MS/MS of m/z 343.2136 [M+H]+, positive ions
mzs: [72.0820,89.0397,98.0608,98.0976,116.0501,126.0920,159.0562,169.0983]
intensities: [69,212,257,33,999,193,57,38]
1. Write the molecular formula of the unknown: C19H26N4O2
2. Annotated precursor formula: C19H27N4O2+
3. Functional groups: amide; nitrile; urea; benzene ring; pyrrolidine
4. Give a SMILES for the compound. CC(C)N(Cc1ccc(C#N)cc1)C(=O)NCCC(=O)N1CCCC1
5. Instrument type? Bruker timsTOF Pro 2
6. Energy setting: 60 eV
7. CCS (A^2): 190.5
